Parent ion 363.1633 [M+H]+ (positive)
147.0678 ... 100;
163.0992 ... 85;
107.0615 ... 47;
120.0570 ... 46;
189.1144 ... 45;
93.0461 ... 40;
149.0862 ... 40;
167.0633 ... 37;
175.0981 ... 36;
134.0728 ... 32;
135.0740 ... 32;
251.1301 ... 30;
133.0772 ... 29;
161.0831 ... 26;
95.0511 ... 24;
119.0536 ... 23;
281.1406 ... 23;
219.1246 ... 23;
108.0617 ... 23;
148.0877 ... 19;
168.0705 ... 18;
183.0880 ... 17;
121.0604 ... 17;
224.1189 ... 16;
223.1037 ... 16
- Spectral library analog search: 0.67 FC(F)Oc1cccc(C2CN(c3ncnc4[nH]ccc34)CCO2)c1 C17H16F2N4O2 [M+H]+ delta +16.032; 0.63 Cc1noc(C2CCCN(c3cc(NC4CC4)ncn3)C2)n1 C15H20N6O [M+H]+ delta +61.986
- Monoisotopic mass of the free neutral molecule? 362.1554
- Which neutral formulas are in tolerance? C18H20F2N4O2 (+1.6 ppm), C14H27N4O3PS (+5.2 ppm), C16H19F5N4 (+8.4 ppm); 79 CHNOPSFCl formulas within 10 ppm
- Which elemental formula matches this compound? C18H20F2N4O2
- Any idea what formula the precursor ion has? C18H21F2N4O2+
- Annotated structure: FC(F)Oc1cccc(C2CN(c3cc(NC4CC4)ncn3)CCO2)c1
- MS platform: Bruker timsTOF Pro 2
- CE: 60 eV
- CCS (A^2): 183.3
